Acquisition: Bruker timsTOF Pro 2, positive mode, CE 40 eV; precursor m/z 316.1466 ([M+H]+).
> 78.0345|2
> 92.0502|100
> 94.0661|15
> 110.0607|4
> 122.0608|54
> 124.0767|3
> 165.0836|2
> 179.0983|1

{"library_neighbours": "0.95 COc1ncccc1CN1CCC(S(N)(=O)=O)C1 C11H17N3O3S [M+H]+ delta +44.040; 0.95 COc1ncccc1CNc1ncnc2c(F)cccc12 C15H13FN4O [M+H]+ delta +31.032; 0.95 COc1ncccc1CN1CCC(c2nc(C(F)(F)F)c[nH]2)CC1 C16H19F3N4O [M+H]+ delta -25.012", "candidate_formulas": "C14H19F2N3O3 (-0.4 ppm), C18H22NO2P (+1.6 ppm), C16H23ClFNO2 (-2.6 ppm), C17H18FN3O2 (+3.2 ppm); 36 CHNOPSFCl formulas within 10 ppm", "formula": "C17H18FN3O2", "smiles": "COc1ncccc1CN1CCNC(=O)C1c1ccccc1F"}
